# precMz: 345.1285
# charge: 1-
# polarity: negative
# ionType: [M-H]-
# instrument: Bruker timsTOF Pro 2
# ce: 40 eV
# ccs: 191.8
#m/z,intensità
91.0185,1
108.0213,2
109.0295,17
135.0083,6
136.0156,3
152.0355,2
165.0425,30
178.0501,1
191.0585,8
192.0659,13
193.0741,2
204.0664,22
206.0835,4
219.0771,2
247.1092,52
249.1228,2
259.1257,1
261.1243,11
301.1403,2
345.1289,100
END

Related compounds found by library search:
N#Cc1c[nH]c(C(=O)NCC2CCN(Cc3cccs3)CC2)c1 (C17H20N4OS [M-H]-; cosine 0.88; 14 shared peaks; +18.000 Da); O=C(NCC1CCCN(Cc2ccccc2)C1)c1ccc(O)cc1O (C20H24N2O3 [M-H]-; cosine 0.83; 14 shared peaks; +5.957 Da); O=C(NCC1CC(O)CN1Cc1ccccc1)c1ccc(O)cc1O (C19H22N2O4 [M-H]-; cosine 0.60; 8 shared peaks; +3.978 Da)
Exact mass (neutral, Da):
346.1351
Q: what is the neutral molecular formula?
C18H22N2O3S
Loss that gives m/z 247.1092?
C5H6S
Structure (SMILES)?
O=C(NCC1CCN(Cc2cccs2)CC1)c1ccc(O)cc1O
